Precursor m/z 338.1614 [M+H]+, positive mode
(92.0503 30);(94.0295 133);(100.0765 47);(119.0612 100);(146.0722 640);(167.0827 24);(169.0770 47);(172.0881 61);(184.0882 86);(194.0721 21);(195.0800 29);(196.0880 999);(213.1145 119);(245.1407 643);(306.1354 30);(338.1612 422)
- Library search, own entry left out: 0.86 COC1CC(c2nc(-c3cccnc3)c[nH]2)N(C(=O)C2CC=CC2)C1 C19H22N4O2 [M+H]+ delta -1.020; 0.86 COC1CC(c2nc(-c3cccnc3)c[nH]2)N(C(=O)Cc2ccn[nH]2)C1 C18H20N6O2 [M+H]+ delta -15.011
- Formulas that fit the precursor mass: C18H19N5O2 (+0.7 ppm), C18H24FNO2S (+8.7 ppm), C8H22F3N7O2S (+9.9 ppm); 37 CHNOPSFCl formulas within 10 ppm
- Which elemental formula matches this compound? C18H19N5O2
- Top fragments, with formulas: 245.1407 C13H17N4O+; 213.1145 C12H13N4+; 196.0880 C12H10N3+; 184.0882 C11H10N3+; 172.0881 C10H10N3+; 146.0722 C8H8N3+; 119.0612 C7H7N2+; 94.0295 C5H4NO+
- Lost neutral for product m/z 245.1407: C5H3NO
- functional_groups: amide, methoxy, pyridine, pyrrolidine, imidazole
- Identify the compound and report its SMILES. C1(c2nc(-c3cccnc3)c[nH]2)CC(OC)CN1C(=O)c1ccc[nH]1
- Instrument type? Bruker timsTOF Pro 2
- Which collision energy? stepped 20/40/60 eV
- CCS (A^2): 181.5
